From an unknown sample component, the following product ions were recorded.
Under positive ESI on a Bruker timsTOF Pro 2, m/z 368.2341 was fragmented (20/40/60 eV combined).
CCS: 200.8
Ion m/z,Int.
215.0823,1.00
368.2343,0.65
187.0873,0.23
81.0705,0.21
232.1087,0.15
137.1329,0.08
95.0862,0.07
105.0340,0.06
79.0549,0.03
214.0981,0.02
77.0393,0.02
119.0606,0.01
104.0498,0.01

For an [M+H]+ ion, the uncharged species has mass 368.2341 - 1.0073 = 367.2268 Da.
32 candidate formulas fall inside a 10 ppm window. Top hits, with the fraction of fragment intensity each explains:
C15H29N9S +0.4 ppm, 99%
C20H34NO3P -2.2 ppm, 100%
C22H29N3O2 +2.3 ppm, 100%
C21H34ClNO2 -2.7 ppm, 100%
C17H30ClN7 +4.6 ppm, 100%
Tie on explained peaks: C22H29N3O2 vs C17H30ClN7. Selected C22H29N3O2 at +2.3 ppm, RDBE 10.
Sub-formulas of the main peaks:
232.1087 C12H14N3O2+, loss of C10H16
215.0823 C12H11N2O2+, loss of C10H19N
187.0873 C11H11N2O+, loss of C11H19NO
137.1329 C10H17+, loss of C12H13N3O2
81.0705 C6H9+, loss of C16H21N3O2
Structure: CC1(C)C2CCC1(C)C(NC(=O)CCCc1nnc(-c3ccccc3)o1)C2 (C22H29N3O2).
